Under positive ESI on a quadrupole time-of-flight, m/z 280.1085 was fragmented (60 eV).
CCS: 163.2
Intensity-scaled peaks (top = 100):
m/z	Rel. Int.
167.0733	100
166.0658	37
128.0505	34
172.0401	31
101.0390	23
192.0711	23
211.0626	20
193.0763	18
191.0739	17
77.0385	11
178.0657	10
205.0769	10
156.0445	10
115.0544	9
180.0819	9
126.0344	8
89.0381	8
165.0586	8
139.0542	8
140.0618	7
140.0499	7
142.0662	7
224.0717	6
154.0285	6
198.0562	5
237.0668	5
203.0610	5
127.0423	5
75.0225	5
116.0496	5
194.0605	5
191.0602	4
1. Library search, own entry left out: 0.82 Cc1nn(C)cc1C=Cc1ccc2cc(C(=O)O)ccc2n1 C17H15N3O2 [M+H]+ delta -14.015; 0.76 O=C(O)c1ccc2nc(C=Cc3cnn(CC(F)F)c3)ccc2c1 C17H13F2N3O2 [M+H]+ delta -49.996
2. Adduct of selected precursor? [M+H]+
3. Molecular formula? C16H13N3O2
4. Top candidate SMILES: Cn1cc(C=Cc2ccc3cc(C(=O)O)ccc3n2)cn1
5. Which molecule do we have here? 2-[2-(1-methyl-1H-pyrazol-4-yl)ethenyl]quinoline-6-carboxylic acid
